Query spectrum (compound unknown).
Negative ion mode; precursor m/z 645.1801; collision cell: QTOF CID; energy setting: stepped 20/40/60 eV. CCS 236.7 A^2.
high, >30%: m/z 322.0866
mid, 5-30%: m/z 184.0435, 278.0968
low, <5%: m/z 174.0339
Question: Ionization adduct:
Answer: [2M-H]-
Question: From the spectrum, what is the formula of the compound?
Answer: C14H17N3O4S
Question: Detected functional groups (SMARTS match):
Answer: carboxylic acid; sulfonamide; benzene ring; pyrazole
Question: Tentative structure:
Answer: CCc1ccc(C(=O)O)cc1S(=O)(=O)NCc1cnn(C)c1
